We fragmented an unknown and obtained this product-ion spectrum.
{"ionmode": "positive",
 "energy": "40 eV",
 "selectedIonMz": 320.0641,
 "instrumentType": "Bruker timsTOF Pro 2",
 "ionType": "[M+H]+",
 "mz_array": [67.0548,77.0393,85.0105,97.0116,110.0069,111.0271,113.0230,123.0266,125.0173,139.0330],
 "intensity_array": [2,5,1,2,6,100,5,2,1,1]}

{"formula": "C13H13N5OS2", "groups": "amide, thiophene", "smiles": "CC(NC(=O)Cn1nnc(-c2cccs2)n1)c1cccs1"}
